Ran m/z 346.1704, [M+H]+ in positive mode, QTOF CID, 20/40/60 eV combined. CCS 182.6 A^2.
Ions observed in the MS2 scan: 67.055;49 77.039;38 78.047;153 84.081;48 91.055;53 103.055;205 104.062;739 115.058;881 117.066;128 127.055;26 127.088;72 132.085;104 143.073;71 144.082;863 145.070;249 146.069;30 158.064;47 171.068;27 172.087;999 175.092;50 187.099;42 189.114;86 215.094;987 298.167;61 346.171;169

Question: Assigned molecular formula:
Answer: C17H23N5OS
Question: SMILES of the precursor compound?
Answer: CSC1(CNC(=O)NC(C)c2ccc(-n3ccnn3)cc2)CCC1
